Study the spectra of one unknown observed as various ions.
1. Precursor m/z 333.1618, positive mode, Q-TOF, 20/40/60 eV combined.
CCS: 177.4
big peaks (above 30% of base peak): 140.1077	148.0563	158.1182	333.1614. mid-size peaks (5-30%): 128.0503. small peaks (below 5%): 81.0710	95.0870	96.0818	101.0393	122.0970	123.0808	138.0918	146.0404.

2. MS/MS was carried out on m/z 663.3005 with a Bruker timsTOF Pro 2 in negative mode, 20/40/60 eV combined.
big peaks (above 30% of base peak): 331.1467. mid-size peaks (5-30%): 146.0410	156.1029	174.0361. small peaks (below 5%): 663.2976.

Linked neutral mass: 332.1545 from 333.1618 as [M+H]+, 332.1539 from 663.3005 as [2M-H]-
- From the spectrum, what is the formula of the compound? C18H21FN2O3
- Give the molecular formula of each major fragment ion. from the [2M-H]- precursor, 331.1467 C18H20FN2O3-, 174.0361 C10H5FNO-, 156.1029 C8H14NO2-, 146.0410 C9H5FN-
- 2D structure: O=C(O)CCC1CCCCN1C(=O)Cc1c[nH]c2cc(F)ccc12
